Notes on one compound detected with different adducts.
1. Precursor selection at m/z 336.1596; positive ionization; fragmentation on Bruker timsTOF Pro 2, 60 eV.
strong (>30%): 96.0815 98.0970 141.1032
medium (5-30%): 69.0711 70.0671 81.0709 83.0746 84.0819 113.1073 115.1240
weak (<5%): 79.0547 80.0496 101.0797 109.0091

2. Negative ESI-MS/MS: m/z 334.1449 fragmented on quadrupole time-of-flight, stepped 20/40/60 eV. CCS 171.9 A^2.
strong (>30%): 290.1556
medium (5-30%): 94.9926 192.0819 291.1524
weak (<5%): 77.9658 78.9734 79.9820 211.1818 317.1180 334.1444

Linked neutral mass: 335.1523 from 336.1596 as [M+H]+; 335.1522 from 334.1449 as [M-H]-
- So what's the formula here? C13H25N3O5S
- Annotated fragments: from the [M-H]- precursor, 290.1556 C12H24N3O3S-, 192.0819 C6H14N3O2S-, 94.9926 H3N2O2S-, 79.9820 H2NO2S-, 78.9734 HNO2S-
- Structure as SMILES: CCC(CC)(C(=O)O)C(=O)N1CCCC(CNS(N)(=O)=O)C1
